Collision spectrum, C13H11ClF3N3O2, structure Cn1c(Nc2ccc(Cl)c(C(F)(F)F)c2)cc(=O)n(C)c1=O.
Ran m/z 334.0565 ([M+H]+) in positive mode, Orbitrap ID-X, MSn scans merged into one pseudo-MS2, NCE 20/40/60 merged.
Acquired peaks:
89.0707:99 160.0430:37 175.0665:140 178.9869:70[C7H3ClF3+] 185.0446:35 193.0026:52 193.9978:88[C7H4ClF3N+] 215.0182:97 217.9979:130 220.0136:149 221.0522:47 235.0246:102 245.9929:207 248.0086:45 257.0290:34 334.0562:999[C13H12ClF3N3O2+]
